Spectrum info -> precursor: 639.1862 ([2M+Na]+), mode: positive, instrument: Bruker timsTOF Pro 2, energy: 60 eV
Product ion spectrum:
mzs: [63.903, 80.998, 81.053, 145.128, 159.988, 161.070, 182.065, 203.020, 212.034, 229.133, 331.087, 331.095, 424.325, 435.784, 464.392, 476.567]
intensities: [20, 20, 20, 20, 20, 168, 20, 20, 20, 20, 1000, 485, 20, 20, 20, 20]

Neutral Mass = 308.0983
Formula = C18H16N2OS
Name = 4-(3-phenylpyrrolidine-1-carbonyl)-1,3-benzothiazole
Smiles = c1ccc2scnc2c1C(=O)N1CCC(c2ccccc2)C1
